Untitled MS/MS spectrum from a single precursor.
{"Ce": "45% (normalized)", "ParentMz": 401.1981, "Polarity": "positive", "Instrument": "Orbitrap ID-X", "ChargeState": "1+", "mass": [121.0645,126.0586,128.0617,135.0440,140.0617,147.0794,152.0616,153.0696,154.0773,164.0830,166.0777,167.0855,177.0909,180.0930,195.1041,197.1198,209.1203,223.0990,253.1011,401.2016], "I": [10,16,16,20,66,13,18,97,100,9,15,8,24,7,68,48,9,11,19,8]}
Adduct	[M+H]+
Formula	C21H25FN4O3
Groups	amide; benzene ring; piperazine; pyrimidine; aryl fluoride
Smiles	Cc1ncnc(N2CCN(C(=O)COc3cccc4c3OC(C)(C)C4)CC2)c1F
